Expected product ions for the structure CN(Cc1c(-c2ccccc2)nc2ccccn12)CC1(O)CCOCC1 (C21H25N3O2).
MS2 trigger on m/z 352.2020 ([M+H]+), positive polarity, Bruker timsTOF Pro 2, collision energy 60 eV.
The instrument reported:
strong (>30%): 195.092 [C13H11N2+]
medium (5-30%): 207.093 [C14H11N2+] 97.066 [C6H9O+]
weak (<5%): 91.055 128.108 [C7H14NO+] 168.081 140.108 [C8H14NO+] 78.035 [C5H4N+]
